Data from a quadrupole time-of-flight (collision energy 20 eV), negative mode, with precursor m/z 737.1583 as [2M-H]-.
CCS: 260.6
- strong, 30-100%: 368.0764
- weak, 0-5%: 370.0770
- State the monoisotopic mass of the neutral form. 369.0835
- Provide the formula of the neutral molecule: C20H16FNO3S
